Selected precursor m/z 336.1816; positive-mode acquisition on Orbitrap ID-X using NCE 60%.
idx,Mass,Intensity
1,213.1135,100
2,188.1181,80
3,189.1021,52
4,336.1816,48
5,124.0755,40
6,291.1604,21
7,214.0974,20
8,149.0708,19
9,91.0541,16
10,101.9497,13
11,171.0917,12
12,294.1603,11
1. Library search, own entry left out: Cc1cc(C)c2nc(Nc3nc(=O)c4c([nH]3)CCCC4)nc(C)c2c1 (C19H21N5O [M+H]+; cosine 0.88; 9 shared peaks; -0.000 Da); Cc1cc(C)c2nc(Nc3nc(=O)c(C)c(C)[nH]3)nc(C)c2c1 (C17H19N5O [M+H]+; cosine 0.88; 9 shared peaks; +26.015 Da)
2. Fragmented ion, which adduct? [M+H]+
3. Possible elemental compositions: C19H21N5O (-0.9 ppm), C11H23ClFN9 (-1.7 ppm), C18H25NO5 (+3.1 ppm); 12 CHNOPSFCl formulas within 5 ppm
4. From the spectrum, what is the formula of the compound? C19H21N5O
5. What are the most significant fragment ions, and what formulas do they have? 188.1181 C11H14N3+, 171.0917 C11H11N2+, 149.0708 C8H9N2O+, 91.0541 C7H7+
6. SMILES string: CCc1ccc2nc(Nc3nc(=O)c4c([nH]3)CCCC4)nc(C)c2c1
